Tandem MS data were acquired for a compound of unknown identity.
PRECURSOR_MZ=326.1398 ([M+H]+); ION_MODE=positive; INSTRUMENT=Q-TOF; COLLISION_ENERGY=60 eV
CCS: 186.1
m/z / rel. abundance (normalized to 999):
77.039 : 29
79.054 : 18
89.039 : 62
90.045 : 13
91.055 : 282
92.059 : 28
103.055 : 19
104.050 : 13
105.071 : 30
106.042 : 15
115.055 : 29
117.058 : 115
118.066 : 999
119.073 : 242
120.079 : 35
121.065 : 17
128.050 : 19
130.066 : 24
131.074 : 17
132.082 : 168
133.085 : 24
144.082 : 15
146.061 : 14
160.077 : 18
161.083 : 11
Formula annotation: C19H19NO4. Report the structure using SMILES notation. COC(=O)Cc1ccc(OCC(=O)N2CCc3ccccc32)cc1.
